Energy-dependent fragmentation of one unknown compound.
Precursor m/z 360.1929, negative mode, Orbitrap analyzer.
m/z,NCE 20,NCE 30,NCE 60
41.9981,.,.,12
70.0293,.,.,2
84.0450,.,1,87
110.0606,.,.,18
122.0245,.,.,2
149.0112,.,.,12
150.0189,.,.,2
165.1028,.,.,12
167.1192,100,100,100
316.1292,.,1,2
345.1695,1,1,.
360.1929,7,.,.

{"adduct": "[M-H]-", "formula": "C19H27N3O4", "smiles": "CCOc1cc(NC(=O)N2CCC(NC(=O)C3CC3)CC2)ccc1OC"}
